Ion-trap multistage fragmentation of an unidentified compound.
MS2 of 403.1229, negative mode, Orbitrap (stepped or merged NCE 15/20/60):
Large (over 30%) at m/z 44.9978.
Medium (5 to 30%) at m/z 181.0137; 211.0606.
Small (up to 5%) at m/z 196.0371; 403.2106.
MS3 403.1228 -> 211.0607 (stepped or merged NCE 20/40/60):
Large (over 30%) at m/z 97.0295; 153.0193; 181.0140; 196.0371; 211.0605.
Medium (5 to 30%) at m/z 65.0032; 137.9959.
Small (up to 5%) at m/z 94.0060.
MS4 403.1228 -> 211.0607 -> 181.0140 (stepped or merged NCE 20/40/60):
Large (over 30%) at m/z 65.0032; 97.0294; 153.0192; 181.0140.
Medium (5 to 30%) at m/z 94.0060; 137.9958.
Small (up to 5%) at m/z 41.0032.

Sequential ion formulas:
C17H23O11- -(C7H12O6)-> C10H11O5- -(C2H6)-> C8H5O5-
1. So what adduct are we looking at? [M+HCOO]-
2. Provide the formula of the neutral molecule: C16H22O9
3. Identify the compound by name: 3,5-Dimethoxy-4-[(alpha-L-rhamnopyranosyl)oxy]benzoic acid methyl ester
4. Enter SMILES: COC(=O)c1cc(OC)c(OC2OC(C)C(O)C(O)C2O)c(OC)c1
5. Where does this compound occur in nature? Fagraea gracilipes
